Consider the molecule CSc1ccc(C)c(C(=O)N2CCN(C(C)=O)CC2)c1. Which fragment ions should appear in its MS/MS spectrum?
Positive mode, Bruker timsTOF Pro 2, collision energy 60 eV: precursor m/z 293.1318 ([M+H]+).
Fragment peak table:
mz,intensity,formula
122.019,100,C7H6S+
137.043,73,C8H9S+
91.055,59,C7H7+
121.011,53,C7H5S+
104.062,34,
78.047,29,
97.011,29,
77.039,28,C6H5+
Ion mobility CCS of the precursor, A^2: 171.4
